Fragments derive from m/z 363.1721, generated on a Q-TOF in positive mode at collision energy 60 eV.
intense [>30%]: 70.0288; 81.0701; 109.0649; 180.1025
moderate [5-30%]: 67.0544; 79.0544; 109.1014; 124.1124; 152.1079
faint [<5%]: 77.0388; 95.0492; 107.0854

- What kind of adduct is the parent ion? [M+H]+
- Which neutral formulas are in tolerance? C19H23FN2O4 (+1.8 ppm), C14H29F3N2OS2 (-6.9 ppm), C24H23FO2 (-9.3 ppm); 76 CHNOPSFCl formulas within 10 ppm
- Write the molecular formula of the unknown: C19H23FN2O4
- Any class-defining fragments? 77.0388 = phenyl
- Sum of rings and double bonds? 9
- SMILES: CCOc1cc(F)ccc1NC(=O)C(C)N1C(=O)C2CCCCC2C1=O
